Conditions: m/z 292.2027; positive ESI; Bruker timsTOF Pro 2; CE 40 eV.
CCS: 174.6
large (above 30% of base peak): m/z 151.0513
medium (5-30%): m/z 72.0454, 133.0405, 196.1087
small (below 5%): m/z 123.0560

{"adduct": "[M+H]+", "formula": "C16H25N3O2", "groups": "urea; pyridine", "smiles": "CC1CCC(Oc2cc(CNC(=O)N(C)C)ccn2)CC1"}
